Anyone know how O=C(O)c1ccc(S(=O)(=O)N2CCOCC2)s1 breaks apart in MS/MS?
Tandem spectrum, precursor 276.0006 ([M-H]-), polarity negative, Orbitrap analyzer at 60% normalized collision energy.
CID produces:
mz	rel. int.
56.9799	100
64.9698	35
80.9799	34
63.9619	26
97.9827	17
150.0224	10
81.9877	2
